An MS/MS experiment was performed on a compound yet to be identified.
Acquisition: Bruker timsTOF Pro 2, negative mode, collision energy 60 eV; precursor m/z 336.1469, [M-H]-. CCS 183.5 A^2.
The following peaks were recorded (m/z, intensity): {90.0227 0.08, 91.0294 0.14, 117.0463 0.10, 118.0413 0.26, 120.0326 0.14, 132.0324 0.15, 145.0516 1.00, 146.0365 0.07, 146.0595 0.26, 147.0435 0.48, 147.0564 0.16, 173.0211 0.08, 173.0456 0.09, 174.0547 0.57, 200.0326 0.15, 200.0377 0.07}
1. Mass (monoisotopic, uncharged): 337.1539
2. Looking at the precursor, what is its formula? C18H18N5O2-
3. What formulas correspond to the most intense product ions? 146.0595 C9H8NO-; 145.0516 C7H5N4-; 118.0413 C6H4N3-
4. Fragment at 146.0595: C9H8NO-
5. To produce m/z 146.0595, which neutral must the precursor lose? C9H10N4O
6. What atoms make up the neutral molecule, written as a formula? C18H19N5O2
7. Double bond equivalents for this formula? 12
8. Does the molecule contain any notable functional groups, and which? amide; benzene ring; pyridine
9. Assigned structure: Cc1ccc(C)cc1NC(=O)CN(C)C(=O)c1ccc2nncn2c1
